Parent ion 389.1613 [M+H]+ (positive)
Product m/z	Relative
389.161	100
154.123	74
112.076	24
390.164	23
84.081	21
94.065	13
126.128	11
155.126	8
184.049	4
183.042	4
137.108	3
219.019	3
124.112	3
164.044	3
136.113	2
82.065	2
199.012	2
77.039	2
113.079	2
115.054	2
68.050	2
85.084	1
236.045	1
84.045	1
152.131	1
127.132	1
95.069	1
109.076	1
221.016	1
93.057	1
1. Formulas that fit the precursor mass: C21H28Cl2F2 (+1.1 ppm), C19H24ClF3N2O (+2.8 ppm), C11H28N6O5S2 (-5.8 ppm), C11H26ClFN8O2S (-8.2 ppm), C19H30Cl2N2S (+8.6 ppm); 116 CHNOPSFCl formulas within 10 ppm
2. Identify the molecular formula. C19H24ClF3N2O
3. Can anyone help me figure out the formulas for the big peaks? 154.123 C9H16NO+, 126.128 C8H16N+, 112.076 C6H10NO+, 94.065 C6H8N+, 84.081 C5H10N+
4. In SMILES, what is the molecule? CC(C)N1CCC(C(=O)NC2(c3cc(C(F)(F)F)ccc3Cl)CC2)CC1
5. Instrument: Bruker timsTOF Pro 2
6. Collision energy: stepped 20/40/60 eV
7. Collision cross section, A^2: 184.6
